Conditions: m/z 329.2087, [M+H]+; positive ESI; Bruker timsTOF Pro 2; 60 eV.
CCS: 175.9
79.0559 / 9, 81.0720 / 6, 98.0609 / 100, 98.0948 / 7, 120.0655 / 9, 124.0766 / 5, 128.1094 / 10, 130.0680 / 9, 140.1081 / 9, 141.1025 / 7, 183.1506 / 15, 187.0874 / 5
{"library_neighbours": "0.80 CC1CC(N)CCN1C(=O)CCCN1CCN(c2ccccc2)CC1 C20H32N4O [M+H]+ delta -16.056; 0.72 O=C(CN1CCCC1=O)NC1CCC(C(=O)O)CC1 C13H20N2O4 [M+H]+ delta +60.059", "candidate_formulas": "C17H24N6O (+0.8 ppm), C14H30F2N2O2S (+5.5 ppm), C17H29FN2OS (+9.0 ppm); 25 CHNOPSFCl formulas within 10 ppm", "formula": "C17H24N6O", "fragments": "183.1506 C10H19N2O+; 140.1081 C8H14NO+; 128.1094 C7H14NO+; 124.0766 C7H10NO+; 98.0609 C5H8NO+; 81.0720 C6H9+; 79.0559 C6H7+", "smiles": "CC1CC(N)CCN1C(=O)CCCn1nnc(-c2ccccc2)n1"}
